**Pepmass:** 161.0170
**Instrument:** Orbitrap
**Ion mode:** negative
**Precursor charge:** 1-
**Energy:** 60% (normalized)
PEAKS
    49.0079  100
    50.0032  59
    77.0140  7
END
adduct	[M-H]-
neutral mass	162.0241
formula	C5H4F2N2O2
